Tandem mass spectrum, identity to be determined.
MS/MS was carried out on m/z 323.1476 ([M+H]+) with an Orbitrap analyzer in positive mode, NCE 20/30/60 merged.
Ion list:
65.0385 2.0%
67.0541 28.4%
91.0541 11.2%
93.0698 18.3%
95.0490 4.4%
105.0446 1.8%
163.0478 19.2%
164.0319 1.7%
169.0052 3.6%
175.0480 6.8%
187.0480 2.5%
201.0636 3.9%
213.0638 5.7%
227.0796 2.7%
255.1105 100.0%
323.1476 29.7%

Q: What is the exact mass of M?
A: 322.1405
Q: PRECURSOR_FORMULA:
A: C16H18F3N4+
Q: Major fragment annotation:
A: 255.1105 C13H14F3N2+, 213.0638 C10H8F3N2+, 201.0636 C9H8F3N2+, 175.0480 C7H6F3N2+, 163.0478 C6H6F3N2+, 93.0698 C7H9+, 91.0541 C7H7+, 67.0541 C5H7+
Q: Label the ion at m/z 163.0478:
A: C6H6F3N2+
Q: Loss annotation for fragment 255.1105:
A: C3H4N2
Q: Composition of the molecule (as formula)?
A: C16H17F3N4
Q: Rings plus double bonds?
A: 9
Q: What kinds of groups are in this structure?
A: aniline nitrogen; pyridine; piperidine; pyrrolidine; pyrazole; trifluoromethyl
Q: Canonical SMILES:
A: c1cnc(N2C3CCC2CC(n2cccn2)C3)cc1C(F)(F)F
